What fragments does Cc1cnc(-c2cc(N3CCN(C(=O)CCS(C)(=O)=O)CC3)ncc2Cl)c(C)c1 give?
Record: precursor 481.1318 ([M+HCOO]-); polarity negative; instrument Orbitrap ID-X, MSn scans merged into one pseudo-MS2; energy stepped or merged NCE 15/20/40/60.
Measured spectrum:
mz_values: [44.9978, 78.9855, 267.0290, 368.9689]
intensity_values: [1000, 107, 332, 69]
ann: [null, "CH3O2S-", null, null]
